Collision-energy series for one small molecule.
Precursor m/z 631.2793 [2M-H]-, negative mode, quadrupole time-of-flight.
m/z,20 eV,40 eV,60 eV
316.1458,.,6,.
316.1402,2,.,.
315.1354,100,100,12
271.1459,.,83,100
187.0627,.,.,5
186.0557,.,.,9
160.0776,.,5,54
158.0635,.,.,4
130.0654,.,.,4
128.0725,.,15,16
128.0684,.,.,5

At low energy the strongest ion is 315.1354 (C17H19N2O4-), but at high energy 271.1459 (C16H19N2O2-) outgrows it.
Q: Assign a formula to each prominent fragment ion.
315.1354 C17H19N2O4-; 271.1459 C16H19N2O2-; 160.0776 C10H10NO-; 128.0725 C6H10NO2-
Formula:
C17H20N2O4
Structure, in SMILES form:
O=C(O)CC1CCCN1C(=O)CN1C(=O)CCc2ccccc21
